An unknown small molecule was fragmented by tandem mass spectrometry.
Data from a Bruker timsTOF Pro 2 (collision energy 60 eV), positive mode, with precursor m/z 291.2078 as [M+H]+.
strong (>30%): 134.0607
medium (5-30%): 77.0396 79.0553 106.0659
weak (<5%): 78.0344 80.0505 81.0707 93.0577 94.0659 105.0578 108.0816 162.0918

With [M+H]+ as the ion type, we get M = 291.2078 - 1.0073 = 290.2005.
A 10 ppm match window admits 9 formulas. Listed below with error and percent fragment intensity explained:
C14H27FN2O3 -0.2 ppm, 98%
C10H26N8S +1.4 ppm, 79%
C17H26N2O2 +3.8 ppm, 100%
C12H27ClN6 +6.7 ppm, 68%
Fragment-based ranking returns C17H26N2O2; error = +3.8 ppm, RDBE = 6.
Explained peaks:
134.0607 C8H8NO+, loss of C9H19NO
106.0659 C7H8N+, loss of C10H19NO2
81.0707 C6H9+, loss of C11H18N2O2
79.0553 C6H7+, loss of C11H20N2O2
77.0396 C6H5+, loss of C11H22N2O2
Explained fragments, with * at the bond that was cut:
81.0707 *C1CCCCC1*
79.0553 *C1CCCCC1*
Formula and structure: C17H26N2O2; CN(C(=O)c1ccn(C)c1C1CCC1)C1CCCCC1O
